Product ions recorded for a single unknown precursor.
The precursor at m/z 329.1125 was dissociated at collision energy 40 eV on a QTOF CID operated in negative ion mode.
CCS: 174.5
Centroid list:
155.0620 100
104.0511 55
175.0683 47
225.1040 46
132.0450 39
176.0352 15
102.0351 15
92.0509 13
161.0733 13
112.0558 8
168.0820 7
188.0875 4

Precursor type [M-H]-; M(neutral) = 329.1125 + 1.0073 = 330.1198 Da.
Formula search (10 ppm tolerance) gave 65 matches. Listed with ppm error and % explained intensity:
C10H15FN8O4 -0.8 ppm, 100%
C15H17F3N2O3 +2.0 ppm, 100%
C11H16F2N8S +3.4 ppm, 100%
Coverage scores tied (C15H17F3N2O3, C10H15FN8O4); formula set to C15H17F3N2O3 (+2.0 ppm, RDBE 7).
Working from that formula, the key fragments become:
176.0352 C9H6NO3-, loss of C6H10F3N
155.0620 C10H7N2-, loss of C5H9F3O3
132.0450 C8H6NO-, loss of C7H10F3NO2
112.0558 C6H7FN-, loss of C9H9F2NO3
104.0511 C7H6N-, loss of C8H10F3NO3
102.0351 C7H4N-, loss of C8H12F3NO3
92.0509 C6H6N-, loss of C9H10F3NO3
Likely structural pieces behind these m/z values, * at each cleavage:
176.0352 *C(=O)NCc1cccc(C(=O)O)c1
104.0511 *NCc1cccc(*)c1
102.0351 *NCc1cccc(*)c1
Verdict: O=C(O)c1cccc(CNC(=O)N2CCCC(C(F)(F)F)C2)c1 (formula C15H17F3N2O3).
